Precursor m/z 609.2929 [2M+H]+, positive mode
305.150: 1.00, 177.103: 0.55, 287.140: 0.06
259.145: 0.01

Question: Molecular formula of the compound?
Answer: C16H20N2O4
Question: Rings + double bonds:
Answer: 8
Question: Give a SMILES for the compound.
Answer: CC(C)(CC(=O)Nc1cccc(N2CCCC2=O)c1)C(=O)O
Question: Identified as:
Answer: 2,2-dimethyl-3-{[3-(2-oxopyrrolidin-1-yl)phenyl]carbamoyl}propanoic acid
Question: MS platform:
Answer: Bruker timsTOF Pro 2
Question: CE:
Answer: 20 eV
Question: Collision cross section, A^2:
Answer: 234.2
